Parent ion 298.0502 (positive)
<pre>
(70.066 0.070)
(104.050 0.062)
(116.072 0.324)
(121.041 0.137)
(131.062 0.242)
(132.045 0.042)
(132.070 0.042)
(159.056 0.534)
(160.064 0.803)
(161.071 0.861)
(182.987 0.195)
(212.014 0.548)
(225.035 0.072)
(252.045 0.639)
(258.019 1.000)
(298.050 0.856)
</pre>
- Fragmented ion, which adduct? [M+H]+
- Monoisotopic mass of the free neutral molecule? 297.0419
- Write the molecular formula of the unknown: C11H11N3O5S
- Peak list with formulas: 258.019 C8H8N3O5S+; 252.045 C10H10N3O3S+; 212.014 C7H6N3O3S+; 182.987 C6H3N2O3S+; 161.071 C9H9N2O+; 160.064 C9H8N2O+; 159.056 C9H7N2O+; 131.062 C8H7N2+
- NEUTRAL_LOSSES: CH2O2 (formic acid (or H2O + CO)) to 252.045
- Give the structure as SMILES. c1(C2CC2)noc2ncc(S(=O)(=O)NCC(=O)O)cc12
- Which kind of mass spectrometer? Bruker timsTOF Pro 2
- Energy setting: 20 eV
- Collision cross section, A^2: 166.2
